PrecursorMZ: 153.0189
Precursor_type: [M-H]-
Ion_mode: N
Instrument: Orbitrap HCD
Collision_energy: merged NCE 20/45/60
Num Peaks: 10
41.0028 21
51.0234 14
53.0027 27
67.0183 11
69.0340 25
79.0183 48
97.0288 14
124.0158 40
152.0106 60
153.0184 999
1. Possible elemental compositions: C5H8F2OS (-1.4 ppm), C7H6O4 (-2.8 ppm)
2. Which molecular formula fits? C7H6O4
3. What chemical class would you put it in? Benzenoids / Phenols
4. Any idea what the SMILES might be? O=Cc1cc(O)c(O)c(O)c1
5. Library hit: 3,4,5-Trihydroxybenzaldehyde
6. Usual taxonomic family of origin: Fabaceae
